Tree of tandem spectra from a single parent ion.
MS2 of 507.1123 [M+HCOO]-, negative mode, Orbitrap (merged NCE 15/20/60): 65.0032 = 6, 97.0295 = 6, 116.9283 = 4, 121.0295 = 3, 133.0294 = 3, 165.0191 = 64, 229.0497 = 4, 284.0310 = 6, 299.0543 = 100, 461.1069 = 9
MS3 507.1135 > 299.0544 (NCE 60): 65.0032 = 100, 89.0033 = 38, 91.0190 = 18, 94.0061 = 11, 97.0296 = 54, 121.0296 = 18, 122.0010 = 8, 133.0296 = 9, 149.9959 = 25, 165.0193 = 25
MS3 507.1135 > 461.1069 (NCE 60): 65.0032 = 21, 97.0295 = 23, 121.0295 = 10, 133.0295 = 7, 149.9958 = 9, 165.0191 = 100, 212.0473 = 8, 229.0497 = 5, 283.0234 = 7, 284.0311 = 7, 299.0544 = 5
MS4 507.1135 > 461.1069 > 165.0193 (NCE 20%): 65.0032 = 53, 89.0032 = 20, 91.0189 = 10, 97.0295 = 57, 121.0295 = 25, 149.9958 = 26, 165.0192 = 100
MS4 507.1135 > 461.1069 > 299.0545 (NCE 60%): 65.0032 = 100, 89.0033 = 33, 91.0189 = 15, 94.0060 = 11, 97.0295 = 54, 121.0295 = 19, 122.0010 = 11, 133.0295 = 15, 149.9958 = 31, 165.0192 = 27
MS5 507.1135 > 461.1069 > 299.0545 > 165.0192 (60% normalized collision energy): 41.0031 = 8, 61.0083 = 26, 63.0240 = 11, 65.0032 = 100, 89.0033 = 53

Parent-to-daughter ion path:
C23H23O13- -(C7H12O7)-> C16H11O6-
C23H23O13- -(CH2O2)-> C22H21O11- -(C14H16O7)-> C8H5O4-
C23H23O13- -(CH2O2)-> C22H21O11- -(C6H10O5)-> C16H11O6- -(C8H6O2)-> C8H5O4-
formula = C22H22O11
smiles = COc1cc(O)c2c(=O)c(-c3ccc(O)cc3OC3OC(CO)C(O)C(O)C3O)coc2c1
